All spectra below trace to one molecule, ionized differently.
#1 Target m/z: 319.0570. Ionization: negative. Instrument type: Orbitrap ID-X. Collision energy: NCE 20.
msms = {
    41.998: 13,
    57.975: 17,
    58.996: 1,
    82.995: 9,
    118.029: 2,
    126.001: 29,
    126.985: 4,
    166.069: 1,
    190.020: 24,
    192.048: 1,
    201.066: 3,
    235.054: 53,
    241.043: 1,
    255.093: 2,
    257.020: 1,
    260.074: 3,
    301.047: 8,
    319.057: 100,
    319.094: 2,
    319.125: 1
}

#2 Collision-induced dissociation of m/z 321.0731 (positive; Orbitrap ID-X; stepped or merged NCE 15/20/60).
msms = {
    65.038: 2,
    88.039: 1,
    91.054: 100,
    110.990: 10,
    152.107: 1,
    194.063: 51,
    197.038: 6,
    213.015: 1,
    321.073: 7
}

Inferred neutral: 320.0643 from 319.0570 as [M-H]-; 320.0658 from 321.0731 as [M+H]+
formula	C15H16N2O2S2
fragments	from the [M+H]+ precursor, 194.063 C10H12NOS+; 110.990 C5H3OS+; 91.054 C7H7+
smiles	O=C(NC(=S)N(CCO)Cc1ccccc1)c1cccs1
